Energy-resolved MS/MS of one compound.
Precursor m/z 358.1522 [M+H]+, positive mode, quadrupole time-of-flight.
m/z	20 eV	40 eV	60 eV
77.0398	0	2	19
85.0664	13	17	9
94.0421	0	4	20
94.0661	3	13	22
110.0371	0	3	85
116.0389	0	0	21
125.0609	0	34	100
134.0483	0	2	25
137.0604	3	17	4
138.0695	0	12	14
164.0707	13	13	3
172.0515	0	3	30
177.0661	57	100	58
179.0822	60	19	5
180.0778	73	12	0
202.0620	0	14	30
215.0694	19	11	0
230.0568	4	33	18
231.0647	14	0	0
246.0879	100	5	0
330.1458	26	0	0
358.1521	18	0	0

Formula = C17H19N5O4
Smiles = COc1ccc(-c2noc(-c3cn(CC4(C)COC4)nn3)n2)cc1OC
